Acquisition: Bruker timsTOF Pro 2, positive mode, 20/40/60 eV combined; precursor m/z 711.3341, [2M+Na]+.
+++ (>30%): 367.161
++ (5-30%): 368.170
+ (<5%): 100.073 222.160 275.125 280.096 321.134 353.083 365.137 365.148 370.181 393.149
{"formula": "C19H24N2O4", "precursor_ion": "C38H48N4NaO8+", "smiles": "O=C(COc1ccc2ccccc2c1)NCC(O)CN1CCOCC1"}
